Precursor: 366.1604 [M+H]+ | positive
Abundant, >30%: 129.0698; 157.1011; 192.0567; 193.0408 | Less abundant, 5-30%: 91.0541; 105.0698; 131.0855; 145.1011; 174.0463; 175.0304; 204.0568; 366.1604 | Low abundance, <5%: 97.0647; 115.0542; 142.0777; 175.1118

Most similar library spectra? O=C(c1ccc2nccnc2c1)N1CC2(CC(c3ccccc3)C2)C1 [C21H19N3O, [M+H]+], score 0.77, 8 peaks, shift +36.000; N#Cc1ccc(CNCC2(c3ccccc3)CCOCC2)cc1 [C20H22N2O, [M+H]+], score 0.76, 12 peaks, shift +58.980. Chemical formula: C21H20FN3O2. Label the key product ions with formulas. 192.0567 C9H7FN3O+, 157.1011 C12H13+, 129.0698 C10H9+. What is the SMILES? O=C(NCC1(c2ccccc2)CCOCC1)c1cc(F)cc2nccnc12. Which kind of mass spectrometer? Orbitrap ID-X. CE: NCE 30.
